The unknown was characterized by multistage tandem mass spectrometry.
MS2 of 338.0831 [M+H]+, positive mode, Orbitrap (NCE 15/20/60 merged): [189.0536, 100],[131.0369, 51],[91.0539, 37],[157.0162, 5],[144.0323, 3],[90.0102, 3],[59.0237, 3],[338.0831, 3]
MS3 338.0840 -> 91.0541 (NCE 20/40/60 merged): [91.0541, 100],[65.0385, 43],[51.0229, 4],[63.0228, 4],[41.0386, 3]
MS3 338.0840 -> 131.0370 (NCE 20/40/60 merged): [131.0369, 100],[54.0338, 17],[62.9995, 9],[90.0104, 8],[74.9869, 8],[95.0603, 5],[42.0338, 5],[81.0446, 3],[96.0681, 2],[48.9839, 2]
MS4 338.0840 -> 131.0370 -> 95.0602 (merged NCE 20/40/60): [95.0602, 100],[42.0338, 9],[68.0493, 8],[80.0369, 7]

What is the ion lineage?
C14H17ClN5OS+ -(C7H10ClN5OS)-> C7H7+
C14H17ClN5OS+ -(C9H9N3OS)-> C5H8ClN2+ -(ClH)-> C5H7N2+
1. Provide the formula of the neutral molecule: C14H16ClN5OS
2. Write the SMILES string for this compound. O=C(NNC(=S)NCc1ccccc1)c1c(Cl)c(C)nn1C
